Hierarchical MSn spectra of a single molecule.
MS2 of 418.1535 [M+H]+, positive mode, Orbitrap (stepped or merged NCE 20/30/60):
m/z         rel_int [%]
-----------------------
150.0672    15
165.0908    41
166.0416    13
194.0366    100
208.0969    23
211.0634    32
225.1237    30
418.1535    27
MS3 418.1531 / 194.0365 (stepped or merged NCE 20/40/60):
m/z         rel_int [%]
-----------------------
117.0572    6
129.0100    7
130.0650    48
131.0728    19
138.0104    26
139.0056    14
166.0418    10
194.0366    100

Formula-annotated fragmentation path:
C21H25ClN3O4+, minus C11H16N2O3 gives C10H9ClNO+
{"formula": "C21H24ClN3O4", "smiles": "COc1ccc(CCNC(=O)NC2CC(=O)N(c3ccc(Cl)cc3)C2)cc1OC"}
